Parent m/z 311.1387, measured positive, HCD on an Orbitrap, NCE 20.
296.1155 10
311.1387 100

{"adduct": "[M+H]+", "neutral_mass": "310.1317", "formula": "C18H18N2O3", "fragments": "296.1155 C17H16N2O3+", "smiles": "COc1ccc(-c2ccnc3c(OC)ccc(N)c23)cc1OC"}
